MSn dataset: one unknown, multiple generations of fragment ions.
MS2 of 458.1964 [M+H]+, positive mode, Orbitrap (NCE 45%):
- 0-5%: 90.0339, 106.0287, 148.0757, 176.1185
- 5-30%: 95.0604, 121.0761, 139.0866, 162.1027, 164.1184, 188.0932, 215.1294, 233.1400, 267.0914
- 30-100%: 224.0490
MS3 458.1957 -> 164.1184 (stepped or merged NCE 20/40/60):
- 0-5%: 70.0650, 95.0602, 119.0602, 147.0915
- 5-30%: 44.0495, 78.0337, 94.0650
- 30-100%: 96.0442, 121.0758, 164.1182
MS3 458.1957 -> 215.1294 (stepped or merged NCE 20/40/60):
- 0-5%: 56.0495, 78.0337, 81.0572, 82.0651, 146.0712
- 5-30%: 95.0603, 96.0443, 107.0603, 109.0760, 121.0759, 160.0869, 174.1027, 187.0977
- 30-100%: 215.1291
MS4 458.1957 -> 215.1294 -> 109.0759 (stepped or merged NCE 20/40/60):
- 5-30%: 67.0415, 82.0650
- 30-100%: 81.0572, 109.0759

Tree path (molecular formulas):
C21H28N7O3S+ -(C12H14N4O3S)-> C9H14N3+
C21H28N7O3S+ -(C9H13N3O3S)-> C12H15N4+ -(C6H6N2)-> C6H9N2+
Write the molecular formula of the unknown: C21H27N7O3S
Structure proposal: CC(C)n1nnc2cc(S(=O)(=O)N(C)CC(=O)N3CCN(c4ccccn4)CC3)ccc21
